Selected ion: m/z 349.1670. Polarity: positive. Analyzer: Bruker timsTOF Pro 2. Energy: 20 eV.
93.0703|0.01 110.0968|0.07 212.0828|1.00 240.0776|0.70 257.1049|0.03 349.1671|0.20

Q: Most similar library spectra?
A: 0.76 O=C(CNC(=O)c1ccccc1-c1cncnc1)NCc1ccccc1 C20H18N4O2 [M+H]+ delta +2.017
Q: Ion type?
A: [M+H]+
Q: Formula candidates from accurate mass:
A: C11H22FN8O2P (+2.8 ppm), C20H20N4O2 (+3.2 ppm), C12H24N6O4S (+5.0 ppm); 59 CHNOPSFCl formulas within 10 ppm
Q: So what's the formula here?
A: C20H20N4O2
Q: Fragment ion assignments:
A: 240.0776 C13H10N3O2+; 212.0828 C12H10N3O+; 110.0968 C7H12N+
Q: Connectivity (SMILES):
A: O=C1c2cnn(-c3ccccc3)c2CN1CC(=O)N1C2C=CCC1CC2
